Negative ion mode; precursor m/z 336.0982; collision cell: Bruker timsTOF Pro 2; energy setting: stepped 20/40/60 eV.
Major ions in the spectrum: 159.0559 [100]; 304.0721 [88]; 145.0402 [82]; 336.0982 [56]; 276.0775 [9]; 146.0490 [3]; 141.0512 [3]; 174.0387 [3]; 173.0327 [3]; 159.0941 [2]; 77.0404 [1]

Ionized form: [M-H]-. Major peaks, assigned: 304.0721 C17H10N3O3-; 276.0775 C16H10N3O2-; 159.0559 C9H7N2O-; 146.0490 C8H6N2O-; 145.0402 C8H5N2O-. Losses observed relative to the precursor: CH4O (methanol) to 304.0721. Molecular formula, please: C18H15N3O4. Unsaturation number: 13. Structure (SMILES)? COC(=O)c1ccccc1NC(=O)Cn1cnc2ccccc2c1=O.
